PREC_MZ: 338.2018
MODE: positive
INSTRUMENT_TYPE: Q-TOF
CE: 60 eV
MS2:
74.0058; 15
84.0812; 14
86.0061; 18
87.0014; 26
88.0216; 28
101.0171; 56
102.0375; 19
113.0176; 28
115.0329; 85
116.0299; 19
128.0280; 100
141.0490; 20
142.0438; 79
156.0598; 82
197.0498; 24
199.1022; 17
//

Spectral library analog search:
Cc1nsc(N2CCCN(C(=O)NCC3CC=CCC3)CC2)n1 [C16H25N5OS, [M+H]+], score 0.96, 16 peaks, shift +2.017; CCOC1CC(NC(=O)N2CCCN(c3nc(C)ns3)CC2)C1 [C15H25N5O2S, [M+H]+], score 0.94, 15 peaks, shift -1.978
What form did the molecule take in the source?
[M+H]+
Exact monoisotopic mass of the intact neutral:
337.1936
Which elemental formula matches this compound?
C16H27N5OS
Translate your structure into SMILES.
Cc1nsc(N2CCCN(C(=O)NCC3(C)CCCC3)CC2)n1
